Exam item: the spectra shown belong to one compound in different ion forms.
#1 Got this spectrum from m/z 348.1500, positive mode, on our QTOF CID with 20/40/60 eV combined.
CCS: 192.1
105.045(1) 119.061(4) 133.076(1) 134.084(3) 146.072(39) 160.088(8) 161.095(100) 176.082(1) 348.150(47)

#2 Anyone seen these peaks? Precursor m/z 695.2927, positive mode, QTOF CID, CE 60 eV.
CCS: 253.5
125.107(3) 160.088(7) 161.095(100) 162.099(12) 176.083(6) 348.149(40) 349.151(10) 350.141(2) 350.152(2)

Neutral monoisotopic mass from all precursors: 347.1427 from 348.1500 as [M+H]+; 347.1427 from 695.2927 as [2M+H]+.
Molecular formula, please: C16H21N5O2S. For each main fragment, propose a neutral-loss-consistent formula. from the [M+H]+ precursor, 160.088 C9H10N3+; 146.072 C8H8N3+. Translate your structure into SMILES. Cc1nc2cc(NS(=O)(=O)c3cn(CC(C)C)cn3)ccc2n1C.
